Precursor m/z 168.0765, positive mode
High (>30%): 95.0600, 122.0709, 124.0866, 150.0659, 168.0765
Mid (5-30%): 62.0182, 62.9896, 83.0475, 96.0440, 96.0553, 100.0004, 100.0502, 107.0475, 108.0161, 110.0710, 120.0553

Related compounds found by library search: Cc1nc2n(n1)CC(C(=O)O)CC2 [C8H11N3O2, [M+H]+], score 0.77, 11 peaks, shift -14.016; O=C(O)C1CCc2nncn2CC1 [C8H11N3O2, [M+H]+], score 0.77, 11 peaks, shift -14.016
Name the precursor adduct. [M+H]+
What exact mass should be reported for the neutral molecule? 167.0695
Formula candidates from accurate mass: C7H9N3O2 (-1.5 ppm)
What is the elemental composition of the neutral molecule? C7H9N3O2
Major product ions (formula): 150.0659 C7H8N3O+; 124.0866 C6H10N3+; 122.0709 C6H8N3+
What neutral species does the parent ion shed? H2O (water) to 150.0659; CO2 (carbon dioxide) to 124.0866; CH2O2 (formic acid (or H2O + CO)) to 122.0709
Structure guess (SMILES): O=C(O)C1CCc2nncn2C1
Instrument: Orbitrap ID-X
Which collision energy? 45% (normalized)
